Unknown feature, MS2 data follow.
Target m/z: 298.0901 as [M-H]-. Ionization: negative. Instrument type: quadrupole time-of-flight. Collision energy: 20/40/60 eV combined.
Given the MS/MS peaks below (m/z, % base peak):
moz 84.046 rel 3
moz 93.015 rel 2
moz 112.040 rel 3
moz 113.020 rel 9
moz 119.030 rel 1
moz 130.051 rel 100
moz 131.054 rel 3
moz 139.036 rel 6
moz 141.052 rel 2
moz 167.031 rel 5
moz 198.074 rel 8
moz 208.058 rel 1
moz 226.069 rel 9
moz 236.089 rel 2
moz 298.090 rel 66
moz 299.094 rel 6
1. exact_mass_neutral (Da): 299.0969
2. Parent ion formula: C14H14F2NO4-
3. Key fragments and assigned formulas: 226.069 C11H10F2NO2-, 130.051 C5H8NO3-, 113.020 C6H3F2-
4. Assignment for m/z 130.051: C5H8NO3-
5. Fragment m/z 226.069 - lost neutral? C3H4O2
6. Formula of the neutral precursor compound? C14H15F2NO4
7. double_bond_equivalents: 7
8. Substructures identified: carboxylic acid, amide, alcohol, benzene ring, pyrrolidine, aryl fluoride
9. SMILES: O=C(O)C1CC(O)CN1C(=O)CCc1ccc(F)c(F)c1
